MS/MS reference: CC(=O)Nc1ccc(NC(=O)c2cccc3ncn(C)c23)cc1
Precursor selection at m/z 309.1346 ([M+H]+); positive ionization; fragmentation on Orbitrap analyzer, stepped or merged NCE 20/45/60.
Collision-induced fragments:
tall (above 30% of base peak):
131.0601 [C8H7N2+],133.0759 [C8H9N2+],159.0551 [C9H7N2O+],309.1350 [C17H17N4O2+]
medium (5-30%):
92.0492 [C6H6N+],107.0602 [C6H7N2+],132.0680 [C8H8N2+],149.0708 [C8H9N2O+]
short (below 5%):
65.0383,104.0492 [C7H6N+],163.0500 [C8H7N2O2+],177.0658 [C9H9N2O2+],267.1242 [C15H15N4O+]
